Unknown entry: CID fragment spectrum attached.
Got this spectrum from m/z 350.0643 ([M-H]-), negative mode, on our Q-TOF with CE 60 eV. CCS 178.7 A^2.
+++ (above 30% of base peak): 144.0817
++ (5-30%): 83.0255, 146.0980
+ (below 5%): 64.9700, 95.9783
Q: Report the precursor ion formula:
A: C15H16N3O3S2-
Q: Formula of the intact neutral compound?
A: C15H17N3O3S2
Q: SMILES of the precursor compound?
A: CC(=O)Nc1ncc(S(=O)(=O)N2CCc3cc(C)c(C)cc32)s1
Q: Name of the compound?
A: N-{5-[(5,6-dimethyl-2,3-dihydro-1H-indol-1-yl)sulfonyl]-1,3-thiazol-2-yl}acetamide
